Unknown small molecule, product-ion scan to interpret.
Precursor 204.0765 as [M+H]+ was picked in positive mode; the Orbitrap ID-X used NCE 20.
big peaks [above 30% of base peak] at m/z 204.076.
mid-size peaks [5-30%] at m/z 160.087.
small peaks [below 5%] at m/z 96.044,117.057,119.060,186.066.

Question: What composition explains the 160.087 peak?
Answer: C9H10N3+
Question: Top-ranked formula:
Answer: C10H9N3O2
Question: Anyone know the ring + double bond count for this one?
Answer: 8
Question: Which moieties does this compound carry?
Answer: carboxylic acid; pyridine; pyrazole
Question: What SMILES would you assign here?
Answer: Cc1c(C(=O)O)cnn1-c1ccccn1
